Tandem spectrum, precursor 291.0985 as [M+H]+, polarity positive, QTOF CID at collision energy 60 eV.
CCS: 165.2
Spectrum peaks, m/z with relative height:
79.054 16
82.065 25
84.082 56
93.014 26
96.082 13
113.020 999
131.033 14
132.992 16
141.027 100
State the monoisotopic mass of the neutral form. 290.0901
What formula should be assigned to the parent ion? C12H17F2N2O2S+
List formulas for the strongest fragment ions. 113.020 C6H3F2+; 84.082 C5H10N+
For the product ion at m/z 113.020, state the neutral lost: C6H14N2O2S
From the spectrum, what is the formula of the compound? C12H16F2N2O2S
Calculate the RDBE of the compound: 5
functional_groups: primary amine, sulfonamide, benzene ring, piperidine, aryl fluoride
Report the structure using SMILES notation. NCC1CCCCN1S(=O)(=O)c1cc(F)cc(F)c1
Chemical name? 1-[1-(3,5-difluorobenzenesulfonyl)piperidin-2-yl]methanamine
